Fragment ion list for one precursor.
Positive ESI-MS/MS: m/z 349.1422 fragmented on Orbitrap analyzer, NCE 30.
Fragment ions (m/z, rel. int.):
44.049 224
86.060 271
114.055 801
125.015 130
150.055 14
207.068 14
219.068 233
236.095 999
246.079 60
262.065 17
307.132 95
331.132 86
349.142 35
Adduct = [M+H]+
Formula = C17H21ClN4O2
Smiles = CC(=O)N(C)CC(=O)NCCc1cn(Cc2ccc(Cl)cc2)cn1
